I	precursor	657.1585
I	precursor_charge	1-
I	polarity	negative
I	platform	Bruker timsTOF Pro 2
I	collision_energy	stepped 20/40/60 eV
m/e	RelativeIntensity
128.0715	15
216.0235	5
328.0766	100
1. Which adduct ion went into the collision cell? [2M-H]-
2. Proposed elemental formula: C15H17ClFNO4
3. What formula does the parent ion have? C30H33Cl2F2N2O8-
4. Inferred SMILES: C(=O)(O)CC(NC(=O)CC1CCCO1)c1ccc(Cl)c(F)c1
